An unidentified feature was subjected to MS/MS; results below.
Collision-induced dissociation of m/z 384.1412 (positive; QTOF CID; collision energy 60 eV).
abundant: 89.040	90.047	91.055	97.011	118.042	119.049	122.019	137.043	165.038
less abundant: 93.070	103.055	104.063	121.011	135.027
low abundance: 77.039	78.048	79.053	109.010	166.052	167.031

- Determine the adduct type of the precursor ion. [M+H]+
- Formula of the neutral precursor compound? C17H25N3O3S2
- SMILES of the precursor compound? CSCc1cccc(C(=O)N2CCN(S(=O)(=O)N3CCCC3)CC2)c1
